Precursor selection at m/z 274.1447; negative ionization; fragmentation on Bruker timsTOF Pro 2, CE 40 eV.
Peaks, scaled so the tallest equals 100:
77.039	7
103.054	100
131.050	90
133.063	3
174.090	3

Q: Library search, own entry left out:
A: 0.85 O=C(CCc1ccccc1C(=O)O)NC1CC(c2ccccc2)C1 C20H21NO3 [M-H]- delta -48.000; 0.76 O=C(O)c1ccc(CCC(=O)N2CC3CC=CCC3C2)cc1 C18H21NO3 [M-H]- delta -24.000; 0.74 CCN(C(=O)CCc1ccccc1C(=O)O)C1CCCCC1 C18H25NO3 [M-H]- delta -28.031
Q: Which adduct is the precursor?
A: [M-H]-
Q: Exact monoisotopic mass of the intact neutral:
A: 275.1521
Q: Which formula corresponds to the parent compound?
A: C16H21NO3
Q: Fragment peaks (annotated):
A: 131.050 C9H7O-; 103.054 C8H7-; 77.039 C6H5-
Q: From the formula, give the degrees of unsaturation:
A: 7
Q: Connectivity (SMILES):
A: CCC1CCN(C(=O)CCc2ccccc2C(=O)O)C1
Q: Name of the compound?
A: 2-[3-(3-ethylpyrrolidin-1-yl)-3-oxopropyl]benzoic acid
